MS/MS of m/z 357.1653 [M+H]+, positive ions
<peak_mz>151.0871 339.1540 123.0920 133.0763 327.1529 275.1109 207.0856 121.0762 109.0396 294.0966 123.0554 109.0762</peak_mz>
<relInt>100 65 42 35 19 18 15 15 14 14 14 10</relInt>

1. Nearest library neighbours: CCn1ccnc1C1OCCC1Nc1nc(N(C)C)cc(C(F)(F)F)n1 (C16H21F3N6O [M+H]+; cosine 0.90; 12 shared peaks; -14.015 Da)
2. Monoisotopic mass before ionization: 356.1572
3. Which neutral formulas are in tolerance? C15H19F3N6O (+2.2 ppm), C17H25F5S (-4.7 ppm), C14H29O8P (-5.6 ppm), C20H24N2O2S (+6.1 ppm), C12H28N4O4S2 (+7.9 ppm); 68 CHNOPSFCl formulas within 10 ppm
4. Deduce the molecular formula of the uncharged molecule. C15H19F3N6O
5. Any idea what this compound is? N4,N4-dimethyl-N2-[(2S,3S)-2-(1-methyl-1H-imidazol-2-yl)oxolan-3-yl]-6-(trifluoromethyl)pyrimidine-2,4-diamine
6. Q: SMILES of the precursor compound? CN(C)c1cc(C(F)(F)F)nc(NC2CCOC2c2nccn2C)n1
7. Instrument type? Bruker timsTOF Pro 2
8. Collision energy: 40 eV
9. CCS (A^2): 176.7
